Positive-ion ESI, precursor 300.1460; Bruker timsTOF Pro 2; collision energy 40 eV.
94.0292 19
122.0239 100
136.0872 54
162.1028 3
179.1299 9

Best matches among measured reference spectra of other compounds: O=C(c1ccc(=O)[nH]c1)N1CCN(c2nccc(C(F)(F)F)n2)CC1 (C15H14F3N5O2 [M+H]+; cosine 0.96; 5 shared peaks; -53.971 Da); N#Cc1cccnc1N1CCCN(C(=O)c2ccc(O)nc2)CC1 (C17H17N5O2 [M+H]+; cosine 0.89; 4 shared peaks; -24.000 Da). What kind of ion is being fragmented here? [M+H]+. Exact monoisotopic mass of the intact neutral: 299.1382. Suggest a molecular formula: C15H17N5O2. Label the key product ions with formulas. 136.0872 C7H10N3+; 122.0239 C6H4NO2+; 94.0292 C5H4NO+. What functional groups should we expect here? amide, pyridine, piperazine, pyrimidine. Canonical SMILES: Cc1ccnc(N2CCN(C(=O)c3ccc(=O)[nH]c3)CC2)n1.
